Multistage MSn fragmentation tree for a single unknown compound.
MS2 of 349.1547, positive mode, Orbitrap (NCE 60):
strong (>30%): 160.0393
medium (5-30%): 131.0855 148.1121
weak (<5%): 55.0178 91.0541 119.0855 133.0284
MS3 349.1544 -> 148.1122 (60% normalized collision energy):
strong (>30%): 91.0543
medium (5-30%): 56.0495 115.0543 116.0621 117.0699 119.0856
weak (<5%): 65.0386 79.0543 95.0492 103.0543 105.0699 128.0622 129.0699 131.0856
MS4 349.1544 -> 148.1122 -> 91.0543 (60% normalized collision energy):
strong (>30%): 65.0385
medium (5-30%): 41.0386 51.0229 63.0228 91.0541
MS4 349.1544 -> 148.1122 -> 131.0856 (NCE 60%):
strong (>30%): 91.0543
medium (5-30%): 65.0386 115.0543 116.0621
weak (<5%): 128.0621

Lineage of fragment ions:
C21H21N2O3+ -(C11H7NO3)-> C10H14N+ -(C3H7N)-> C7H7+
C21H21N2O3+ -(C11H7NO3)-> C10H14N+ -(H3N)-> C10H11+
Q: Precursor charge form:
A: [M+H]+
Q: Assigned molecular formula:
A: C21H20N2O3
Q: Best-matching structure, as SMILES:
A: CC1CN(C(=O)CCN2C(=O)c3ccccc3C2=O)Cc2ccccc21
